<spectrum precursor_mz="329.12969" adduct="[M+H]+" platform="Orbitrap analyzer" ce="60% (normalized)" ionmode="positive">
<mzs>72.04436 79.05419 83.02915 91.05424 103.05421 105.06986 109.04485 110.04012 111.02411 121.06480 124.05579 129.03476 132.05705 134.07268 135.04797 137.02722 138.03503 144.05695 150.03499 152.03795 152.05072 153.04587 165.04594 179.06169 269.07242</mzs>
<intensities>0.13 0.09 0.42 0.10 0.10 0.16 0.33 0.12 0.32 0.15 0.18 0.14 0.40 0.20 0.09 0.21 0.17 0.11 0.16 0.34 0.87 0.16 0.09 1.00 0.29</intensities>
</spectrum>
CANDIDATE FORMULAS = C12H25ClN2O4S (+0.2 ppm), C18H17FN2O3 (+0.3 ppm), C11H23ClFN4O2P (-2.1 ppm), C12H23Cl2FN4O (-2.7 ppm), C14H21F4O2P (+2.7 ppm); 31 CHNOPSFCl formulas within 5 ppm
FORMULA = C18H17FN2O3
PRECURSOR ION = C18H18FN2O3+
FRAGMENTS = 269.07242 C15H10FN2O2+, 179.06169 C9H8FN2O+, 152.03795 C7H5FN2O+, 132.05705 C9H8O+, 109.04485 C7H6F+
DIAGNOSTIC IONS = 109.04485 = fluorobenzyl
SMILES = COc1ccc(C2CN(c3nc4ccc(F)cc4o3)CCO2)cc1
